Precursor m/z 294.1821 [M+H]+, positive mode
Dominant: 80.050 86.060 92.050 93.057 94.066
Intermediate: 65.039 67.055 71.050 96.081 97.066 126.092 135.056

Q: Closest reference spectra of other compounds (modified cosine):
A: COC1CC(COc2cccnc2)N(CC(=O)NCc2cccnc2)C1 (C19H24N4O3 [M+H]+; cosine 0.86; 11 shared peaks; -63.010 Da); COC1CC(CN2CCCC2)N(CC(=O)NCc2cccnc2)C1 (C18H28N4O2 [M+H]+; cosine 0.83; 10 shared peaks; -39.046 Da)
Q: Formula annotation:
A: C15H23N3O3
Q: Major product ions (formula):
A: 94.066 C6H8N+; 93.057 C6H7N+; 92.050 C6H6N+; 86.060 C4H8NO+; 80.050 C5H6N+
Q: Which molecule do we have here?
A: 2-[(2S,4S)-4-methoxy-2-(methoxymethyl)pyrrolidin-1-yl]-N-[(pyridin-3-yl)methyl]acetamide
Q: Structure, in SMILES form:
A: COCC1CC(OC)CN1CC(=O)NCc1cccnc1
Q: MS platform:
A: Bruker timsTOF Pro 2
Q: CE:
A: 60 eV
Q: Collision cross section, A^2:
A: 170.2
